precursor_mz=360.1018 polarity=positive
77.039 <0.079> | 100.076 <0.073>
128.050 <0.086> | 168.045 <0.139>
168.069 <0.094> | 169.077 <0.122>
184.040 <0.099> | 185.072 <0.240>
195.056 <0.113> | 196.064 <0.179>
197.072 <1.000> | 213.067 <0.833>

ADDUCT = [M+H]+
CANDIDATE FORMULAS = C17H23ClFNS2 (+0.2 ppm), C17H17N3O4S (+1.5 ppm), C22H14FNO3 (-3.5 ppm); 103 CHNOPSFCl formulas within 10 ppm
FORMULA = C17H17N3O4S
FRAGMENTS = 197.072 C12H9N2O+; 195.056 C12H7N2O+; 169.077 C11H9N2+; 100.076 C5H10NO+; 77.039 C6H5+
DIAGNOSTIC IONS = 77.039 = phenyl
NAME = 1-({3-phenyl-[1,2]oxazolo[5,4-b]pyridin-5-yl}sulfonyl)piperidin-4-ol
SMILES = O=S(=O)(c1cnc2onc(-c3ccccc3)c2c1)N1CCC(O)CC1
INSTRUMENT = Bruker timsTOF Pro 2
COLLISION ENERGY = 40 eV
CCS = 186.6
